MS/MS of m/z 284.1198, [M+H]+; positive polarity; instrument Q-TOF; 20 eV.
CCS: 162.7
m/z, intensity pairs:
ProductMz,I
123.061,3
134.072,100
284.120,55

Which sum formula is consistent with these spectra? C16H14FN3O. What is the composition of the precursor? C16H15FN3O+. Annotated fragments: 123.061 C8H8F+. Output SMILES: O=C(CCc1ccccc1F)Nc1nc2ccccc2[nH]1.
